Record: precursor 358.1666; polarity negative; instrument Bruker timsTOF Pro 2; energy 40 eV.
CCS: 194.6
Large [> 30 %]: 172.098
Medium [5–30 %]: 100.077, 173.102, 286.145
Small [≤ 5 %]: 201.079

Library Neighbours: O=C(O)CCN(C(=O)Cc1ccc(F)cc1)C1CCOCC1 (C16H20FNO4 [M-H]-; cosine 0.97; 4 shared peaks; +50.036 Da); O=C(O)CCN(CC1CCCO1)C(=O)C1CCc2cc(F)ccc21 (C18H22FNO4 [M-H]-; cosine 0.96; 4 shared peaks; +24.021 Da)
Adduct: [M-H]-
Neutral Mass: 359.1733
Formula: C20H25NO5
Fragments: 286.145 C17H20NO3-; 172.098 C8H14NO3-; 100.077 C5H10NO-
Smiles: Cc1cc2occ(CC(=O)N(CCC(=O)O)C3CCOCC3)c2cc1C
